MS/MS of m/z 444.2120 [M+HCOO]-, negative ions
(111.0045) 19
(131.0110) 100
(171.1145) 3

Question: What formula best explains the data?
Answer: C20H28F3N3O2
Question: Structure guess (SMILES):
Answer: N(CC1CCOC1(C)C)C(=O)NC1CCN(CC)C1c1cc(F)c(F)c(F)c1
Question: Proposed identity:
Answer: 1-[(2,2-dimethyloxolan-3-yl)methyl]-3-[1-ethyl-2-(3,4,5-trifluorophenyl)pyrrolidin-3-yl]urea
Question: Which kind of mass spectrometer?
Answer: Bruker timsTOF Pro 2
Question: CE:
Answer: 60 eV
Question: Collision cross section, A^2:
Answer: 207.1
